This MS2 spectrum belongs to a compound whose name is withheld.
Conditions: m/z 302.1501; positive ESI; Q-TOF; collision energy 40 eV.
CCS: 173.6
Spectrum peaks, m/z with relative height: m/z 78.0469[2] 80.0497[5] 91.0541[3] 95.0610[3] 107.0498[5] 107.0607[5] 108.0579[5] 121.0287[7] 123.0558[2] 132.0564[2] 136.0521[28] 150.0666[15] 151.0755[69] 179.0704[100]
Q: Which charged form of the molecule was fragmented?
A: [M+H]+
Q: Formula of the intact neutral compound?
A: C16H19N3O3
Q: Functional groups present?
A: amide, methoxy, benzene ring, pyrazole
Q: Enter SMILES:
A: N1(C(=O)c2cc(OC)c(OC)cc2C)CCc2[nH]ncc2C1
